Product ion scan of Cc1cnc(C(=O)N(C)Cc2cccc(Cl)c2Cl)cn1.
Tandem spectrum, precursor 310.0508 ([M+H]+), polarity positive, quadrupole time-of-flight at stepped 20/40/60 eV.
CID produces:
310.0514 (33), 158.9770 (999), 132.9610 (26), 124.0074 (69), 123.0000 (167), 98.9998 (36), 89.0386 (78)
CCS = 164.3
